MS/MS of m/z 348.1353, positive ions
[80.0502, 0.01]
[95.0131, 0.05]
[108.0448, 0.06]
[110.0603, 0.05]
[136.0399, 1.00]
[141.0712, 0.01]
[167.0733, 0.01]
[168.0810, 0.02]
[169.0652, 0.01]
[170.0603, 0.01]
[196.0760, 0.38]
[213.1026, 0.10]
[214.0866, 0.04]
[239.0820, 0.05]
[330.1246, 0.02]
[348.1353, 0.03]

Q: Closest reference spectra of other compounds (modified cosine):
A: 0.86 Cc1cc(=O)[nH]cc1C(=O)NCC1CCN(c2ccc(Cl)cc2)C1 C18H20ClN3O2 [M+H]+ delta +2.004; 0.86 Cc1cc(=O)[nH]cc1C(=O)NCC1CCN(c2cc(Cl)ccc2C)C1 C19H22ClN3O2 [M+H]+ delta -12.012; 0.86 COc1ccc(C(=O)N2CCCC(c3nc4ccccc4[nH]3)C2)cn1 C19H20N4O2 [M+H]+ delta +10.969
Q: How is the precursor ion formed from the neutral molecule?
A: [M+H]+
Q: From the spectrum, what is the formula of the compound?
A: C20H17N3O3
Q: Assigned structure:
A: N(C(=O)c1ccc(=O)n(C)c1)c1cccc(-c2ccc3c(c2)CCO3)n1
Q: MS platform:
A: Bruker timsTOF Pro 2
Q: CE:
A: 40 eV
Q: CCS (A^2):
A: 188.1
